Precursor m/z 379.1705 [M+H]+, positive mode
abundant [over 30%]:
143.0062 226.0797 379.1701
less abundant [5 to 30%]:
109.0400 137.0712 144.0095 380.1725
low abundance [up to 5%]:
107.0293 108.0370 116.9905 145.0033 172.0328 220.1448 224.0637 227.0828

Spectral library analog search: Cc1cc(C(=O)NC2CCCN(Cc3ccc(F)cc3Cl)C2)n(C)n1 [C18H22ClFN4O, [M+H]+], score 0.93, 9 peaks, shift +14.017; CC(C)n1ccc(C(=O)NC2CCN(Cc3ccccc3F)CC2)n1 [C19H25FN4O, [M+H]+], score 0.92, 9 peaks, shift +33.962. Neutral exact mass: 378.1623. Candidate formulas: C17H29ClFN2O2P (-1.8 ppm), C19H24ClFN4O (+2.5 ppm), C14H29F2O7P (+3.5 ppm); 96 CHNOPSFCl formulas within 10 ppm. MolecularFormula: C19H24ClFN4O. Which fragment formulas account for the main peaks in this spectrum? 226.0797 C12H14ClFN+; 143.0062 C7H5ClF+; 137.0712 C7H9N2O+; 109.0400 C5H5N2O+; 107.0293 C7H4F+. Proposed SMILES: C1CN(Cc2c(F)cccc2Cl)CCC1NC(=O)c1cc(C)nn1CC. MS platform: Bruker timsTOF Pro 2. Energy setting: 20/40/60 eV combined. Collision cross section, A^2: 187.1.
